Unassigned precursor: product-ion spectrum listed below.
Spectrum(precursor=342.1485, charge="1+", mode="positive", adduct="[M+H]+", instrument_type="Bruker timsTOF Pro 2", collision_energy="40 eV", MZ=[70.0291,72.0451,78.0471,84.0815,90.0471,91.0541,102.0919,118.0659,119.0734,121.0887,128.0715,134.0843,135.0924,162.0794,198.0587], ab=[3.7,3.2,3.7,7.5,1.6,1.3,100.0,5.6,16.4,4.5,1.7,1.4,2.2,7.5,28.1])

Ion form [M+H]+; neutral M computed as 342.1485 - 1.0073 = 341.1412.
Mass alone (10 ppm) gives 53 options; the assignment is C15H23N3O4S, error +0.9 ppm, RDBE 6.
Product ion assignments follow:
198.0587 C9H12NO2S+, loss of C6H12N2O2
162.0794 C9H10N2O+, loss of C6H14NO3S
121.0887 C8H11N+, loss of C7H13N2O4S
119.0734 C8H9N+, loss of C7H15N2O4S
118.0659 C8H8N+, loss of C7H16N2O4S
102.0919 C5H12NO+, loss of C10H12N2O3S
84.0815 C5H10N+, loss of C10H14N2O4S
78.0471 C6H6+, loss of C9H18N3O4S
70.0291 C3H4NO+, loss of C12H20N2O3S
Pieces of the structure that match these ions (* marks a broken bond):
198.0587 *Cc1cccc(N(C)S(C)(=O)=O)c1
162.0794 *C(=O)NCc1cccc(N(*)C)c1
121.0887 *Cc1cccc(N(*)C)c1
119.0734 *Cc1cccc(N(*)C)c1
All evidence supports C15H23N3O4S with the connectivity CC1COCCN1C(=O)NCc1cccc(N(C)S(C)(=O)=O)c1.
